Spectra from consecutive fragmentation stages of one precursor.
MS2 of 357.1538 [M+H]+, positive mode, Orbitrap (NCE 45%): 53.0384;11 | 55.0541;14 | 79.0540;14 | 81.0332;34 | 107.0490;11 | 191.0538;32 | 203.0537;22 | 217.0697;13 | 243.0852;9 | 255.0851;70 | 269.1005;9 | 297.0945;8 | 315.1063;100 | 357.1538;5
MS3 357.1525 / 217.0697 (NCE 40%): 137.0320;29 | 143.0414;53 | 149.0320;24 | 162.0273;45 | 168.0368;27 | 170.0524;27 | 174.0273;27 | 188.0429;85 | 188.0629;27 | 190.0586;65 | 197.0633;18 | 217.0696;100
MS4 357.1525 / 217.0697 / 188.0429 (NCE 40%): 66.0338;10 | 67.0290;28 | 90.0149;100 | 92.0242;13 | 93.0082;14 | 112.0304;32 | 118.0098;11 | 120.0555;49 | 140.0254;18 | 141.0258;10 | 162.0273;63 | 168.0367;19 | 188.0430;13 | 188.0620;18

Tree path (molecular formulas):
C16H20F3N4O2+, minus C8H12O2 gives C8H8F3N4+, minus CH3N gives C7H5F3N3+
Formula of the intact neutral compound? C16H19F3N4O2
What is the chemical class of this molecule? Organonitrogen compounds / Amines
Structure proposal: CC1CCN1c1nc(N2CC3C(CC(=O)O)C3C2)cc(C(F)(F)F)n1
Library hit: Ketohexokinase inhibitor 1
